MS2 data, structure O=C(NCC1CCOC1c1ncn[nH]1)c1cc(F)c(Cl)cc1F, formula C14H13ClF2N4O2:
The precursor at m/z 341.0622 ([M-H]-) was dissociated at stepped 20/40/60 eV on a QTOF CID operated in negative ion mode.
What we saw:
          MZ      rel_int   Annotation
--------------------------------------
    111.0055            3       C6HF2-
    118.0290            6
    126.9755           24      C6HClF-
    138.0674            2     C6H8N3O-
    146.9817           17    C6H2ClF2-
    193.0740           13    C8H9N4O2-
    321.0552           22 C14H11ClFN4O2-
    341.0632          100 C14H12ClF2N4O2-
